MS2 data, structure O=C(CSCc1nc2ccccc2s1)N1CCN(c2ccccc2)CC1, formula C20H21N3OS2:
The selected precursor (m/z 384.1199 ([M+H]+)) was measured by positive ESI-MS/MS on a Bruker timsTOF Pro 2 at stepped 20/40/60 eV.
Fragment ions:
# high [above 30% of base peak]
120.082 [C8H10N+]	148.022 [C8H6NS+]	150.037 [C8H8NS+]	163.123 [C10H15N2+]	179.994 [C8H6NS2+]	194.010 [C9H8NS2+]	222.005 [C10H8NOS2+]	384.121 [C20H22N3OS2+]
# mid [5-30%]
109.011	136.022 [C7H6NS+]	142.033 [C6H8NOS+]	160.100 [C10H12N2+]	161.108 [C10H13N2+]	162.116 [C10H14N2+]	181.991	235.090 [C12H15N2OS+]
